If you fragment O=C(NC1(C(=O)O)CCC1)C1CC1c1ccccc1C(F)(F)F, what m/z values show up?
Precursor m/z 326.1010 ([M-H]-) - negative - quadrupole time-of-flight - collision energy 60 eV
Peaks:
above 30% of base peak | 145.027 [C7H4F3-], 125.039 [C10H5-], 211.037, 171.026 [C11H4FO-], 168.046 [C11H6NO-], 114.055 [C5H8NO2-]
5-30% | 145.045 [C10H6F-], 143.029 [C10H4F-], 140.050 [C10H6N-], 166.066, 163.037 [C10H5F2-], 194.061, 96.045 [C5H6NO-], 68.995 [CF3-], 86.025 [C3H4NO2-], 165.053, 151.019
below 5% | 167.052, 139.056, 169.064
